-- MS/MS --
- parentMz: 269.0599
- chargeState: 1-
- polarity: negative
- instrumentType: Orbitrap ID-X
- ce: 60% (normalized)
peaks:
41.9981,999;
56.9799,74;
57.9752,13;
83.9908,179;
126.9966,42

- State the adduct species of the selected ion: [M-H]-
- Which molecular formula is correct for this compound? C11H14N2O4S
- Which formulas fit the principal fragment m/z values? 126.9966 C4H3N2OS-; 83.9908 C3H2NS-; 41.9981 CNO-
- Diagnostic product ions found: 41.9981 = cyanate
- Determine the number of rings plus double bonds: 6
- Which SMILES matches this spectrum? O=C(NCC1(C(=O)O)CCOCC1)c1cscn1
